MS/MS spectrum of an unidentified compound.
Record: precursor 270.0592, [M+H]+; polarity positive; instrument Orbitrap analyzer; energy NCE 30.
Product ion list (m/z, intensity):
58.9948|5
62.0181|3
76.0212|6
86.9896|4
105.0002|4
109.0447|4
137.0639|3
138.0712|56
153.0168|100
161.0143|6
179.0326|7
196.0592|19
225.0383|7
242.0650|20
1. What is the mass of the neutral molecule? 269.0522
2. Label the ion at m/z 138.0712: C8H9FN+
3. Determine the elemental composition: C12H12FNO3S
4. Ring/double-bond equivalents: 7
5. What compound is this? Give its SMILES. O=C(O)C1CSC(Cc2ccccc2F)C(=O)N1
